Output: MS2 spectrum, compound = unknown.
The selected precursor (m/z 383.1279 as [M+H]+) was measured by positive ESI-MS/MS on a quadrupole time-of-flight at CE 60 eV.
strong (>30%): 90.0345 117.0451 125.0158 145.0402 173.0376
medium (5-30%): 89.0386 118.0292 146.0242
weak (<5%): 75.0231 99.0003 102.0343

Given [M+H]+, one obtains M = 383.1279 - 1.0073 = 382.1206 Da.
Formula: C20H19ClN4O2, +2.5 ppm, RDBE 13 (one of 147 candidates at 10 ppm).
Major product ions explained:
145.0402 C8H5N2O+, loss of C12H15ClN2O
125.0158 C7H6Cl+, loss of C13H14N4O2; chlorobenzyl
118.0292 C7H4NO+, loss of C13H16ClN3O
117.0451 C7H5N2+, loss of C13H15ClN2O2
90.0345 C6H4N+, loss of C14H16ClN3O2
Pieces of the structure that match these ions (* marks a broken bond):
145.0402 *c1ccc(-c2ncon2)cc1
125.0158 *Cc1cccc(Cl)c1
Hit: 1-[(3-chlorophenyl)methyl]-4-[4-(1,2,4-oxadiazol-3-yl)benzoyl]piperazine, C20H19ClN4O2, O=C(c1ccc(-c2ncon2)cc1)N1CCN(Cc2cccc(Cl)c2)CC1
